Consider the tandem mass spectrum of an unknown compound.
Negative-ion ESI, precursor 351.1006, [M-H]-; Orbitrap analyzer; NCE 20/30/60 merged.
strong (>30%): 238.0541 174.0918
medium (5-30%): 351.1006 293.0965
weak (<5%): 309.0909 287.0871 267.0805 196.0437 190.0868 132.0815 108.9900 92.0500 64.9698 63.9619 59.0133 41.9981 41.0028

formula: C16H20N2O5S
smiles: C=CCN(CC(=O)O)S(=O)(=O)c1ccc2c(c1)CCCN2C(C)=O
